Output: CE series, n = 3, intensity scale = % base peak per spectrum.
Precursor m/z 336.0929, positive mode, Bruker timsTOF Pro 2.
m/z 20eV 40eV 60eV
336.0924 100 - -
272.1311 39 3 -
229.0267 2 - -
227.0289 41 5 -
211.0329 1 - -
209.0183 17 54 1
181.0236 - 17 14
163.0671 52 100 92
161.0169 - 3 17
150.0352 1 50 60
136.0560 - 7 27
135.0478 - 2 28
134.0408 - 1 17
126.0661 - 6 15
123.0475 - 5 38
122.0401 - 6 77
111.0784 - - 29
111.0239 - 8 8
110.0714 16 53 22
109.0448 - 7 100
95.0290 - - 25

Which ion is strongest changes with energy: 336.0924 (C14H15FN5O2S+) at the low end, 109.0448 (C7H6F+) at the high end.
1. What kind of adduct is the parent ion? [M+H]+
2. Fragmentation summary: 227.0289 C9H8FN2O2S+; 209.0183 C9H6FN2OS+; 181.0236 C8H6FN2S+; 163.0671 C9H8FN2+; 161.0169 C8H5N2S+; 110.0714 C5H8N3+; 109.0448 C7H6F+; 95.0290 C6H4F+
3. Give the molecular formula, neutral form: C14H14FN5O2S
4. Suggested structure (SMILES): CCc1nc(CS(=O)(=O)c2nccn2-c2cccc(F)c2)n[nH]1
